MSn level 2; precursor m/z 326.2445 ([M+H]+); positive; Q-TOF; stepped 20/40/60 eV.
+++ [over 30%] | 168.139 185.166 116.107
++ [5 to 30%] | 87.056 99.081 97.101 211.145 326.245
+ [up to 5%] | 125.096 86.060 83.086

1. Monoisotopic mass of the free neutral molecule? 325.2365
2. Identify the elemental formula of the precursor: C17H32N3O3+
3. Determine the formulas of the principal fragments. 185.166 C10H21N2O+; 168.139 C10H18NO+; 116.107 C6H14NO+
4. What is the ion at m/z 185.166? C10H21N2O+
5. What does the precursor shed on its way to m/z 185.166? C7H11NO2
6. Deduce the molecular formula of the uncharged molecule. C17H31N3O3
7. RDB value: 4
8. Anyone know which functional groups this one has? amide, urea
9. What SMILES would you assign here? CC(NC(=O)NCCNC(=O)CC1CCCCC1)C1CCCO1
